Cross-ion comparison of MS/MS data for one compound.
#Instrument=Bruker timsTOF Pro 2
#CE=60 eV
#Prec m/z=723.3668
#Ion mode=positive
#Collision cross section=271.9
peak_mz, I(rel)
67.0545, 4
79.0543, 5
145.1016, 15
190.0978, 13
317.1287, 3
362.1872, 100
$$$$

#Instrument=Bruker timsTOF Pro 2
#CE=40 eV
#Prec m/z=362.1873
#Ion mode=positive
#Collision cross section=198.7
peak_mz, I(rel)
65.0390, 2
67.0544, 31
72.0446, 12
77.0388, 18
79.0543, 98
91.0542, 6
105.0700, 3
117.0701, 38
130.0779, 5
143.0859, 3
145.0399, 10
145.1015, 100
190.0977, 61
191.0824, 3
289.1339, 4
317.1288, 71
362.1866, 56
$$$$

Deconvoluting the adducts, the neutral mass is 361.1798 from 723.3668 as [2M+H]+, 361.1800 from 362.1873 as [M+H]+.
What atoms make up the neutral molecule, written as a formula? C22H23N3O2. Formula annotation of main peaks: from the [2M+H]+ precursor, 362.1872 C22H24N3O2+, 190.0978 C10H12N3O+, 145.1016 C11H13+, 79.0543 C6H7+. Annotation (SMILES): CN(C)C(=O)c1cccc(-c2noc(C3C4C5CC6C7C5CC4C7C63)n2)c1.
